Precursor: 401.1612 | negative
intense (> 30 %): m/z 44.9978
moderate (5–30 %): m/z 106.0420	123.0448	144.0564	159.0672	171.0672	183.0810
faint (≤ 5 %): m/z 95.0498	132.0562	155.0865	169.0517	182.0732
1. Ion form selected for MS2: [M+HCOO]-
2. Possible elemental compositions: C14H21F5N4O (-1.6 ppm), C22H20N4O (-2.0 ppm), C9H19F3N10O2 (-4.1 ppm), C16H25ClN4O3 (+4.2 ppm), C14H27ClF2N4S (+4.8 ppm); 30 CHNOPSFCl formulas within 5 ppm
3. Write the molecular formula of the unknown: C22H20N4O
4. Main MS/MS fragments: 183.0810 C13H11O-; 171.0672 C9H7N4-; 159.0672 C8H7N4-; 144.0564 C8H6N3-
5. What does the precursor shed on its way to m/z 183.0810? C10H10N4O2
6. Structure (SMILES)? Nc1ccc2ncnc(NCCc3ccc(Oc4ccccc4)cc3)c2c1
7. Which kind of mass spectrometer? Orbitrap ID-X
8. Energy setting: NCE 60
